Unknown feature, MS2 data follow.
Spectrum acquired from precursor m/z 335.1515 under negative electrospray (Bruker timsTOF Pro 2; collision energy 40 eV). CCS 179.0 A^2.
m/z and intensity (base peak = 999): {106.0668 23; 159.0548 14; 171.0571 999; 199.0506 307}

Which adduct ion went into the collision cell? [M-H]-. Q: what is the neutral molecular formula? C19H20N4O2. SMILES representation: CC(c1ccccn1)N(C)C(=O)CCc1nc2ccccc2c(=O)[nH]1.
